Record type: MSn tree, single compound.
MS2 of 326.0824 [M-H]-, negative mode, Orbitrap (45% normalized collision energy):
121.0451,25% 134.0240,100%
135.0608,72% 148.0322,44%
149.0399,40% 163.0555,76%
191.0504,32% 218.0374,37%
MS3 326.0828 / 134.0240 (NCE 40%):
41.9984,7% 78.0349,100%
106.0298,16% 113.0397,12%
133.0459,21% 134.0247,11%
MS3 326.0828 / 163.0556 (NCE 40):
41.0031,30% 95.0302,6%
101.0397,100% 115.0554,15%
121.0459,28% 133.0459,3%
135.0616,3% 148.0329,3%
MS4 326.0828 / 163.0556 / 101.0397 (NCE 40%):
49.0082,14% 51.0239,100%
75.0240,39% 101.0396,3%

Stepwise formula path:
C18H13FNO4-, minus C11H9FO2 gives C7H4NO2-
Q: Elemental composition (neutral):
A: C18H14FNO4
Q: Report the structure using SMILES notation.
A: CC(=O)C1=C(O)C(=O)N(c2ccc(O)cc2)C1c1cccc(F)c1
